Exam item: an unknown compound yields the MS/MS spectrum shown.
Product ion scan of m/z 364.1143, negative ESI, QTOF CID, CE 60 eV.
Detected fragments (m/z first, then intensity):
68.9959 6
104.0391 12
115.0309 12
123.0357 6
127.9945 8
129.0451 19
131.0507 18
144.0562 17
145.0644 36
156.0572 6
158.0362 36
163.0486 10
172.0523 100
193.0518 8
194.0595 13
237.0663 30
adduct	[M-H]-
neutral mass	365.1212
precursor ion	C15H13F3N7O-
fragments	163.0486 C6H6F3N2-; 144.0562 C8H6N3-; 123.0357 C6H4FN2-; 68.9959 CF3-
formula	C15H14F3N7O
rdbe	11
groups	amide, benzene ring, pyrazole, trifluoromethyl
smiles	c1ccc(-n2nnnc2C)cc1NC(=O)c1cn(CC(F)(F)F)nc1C
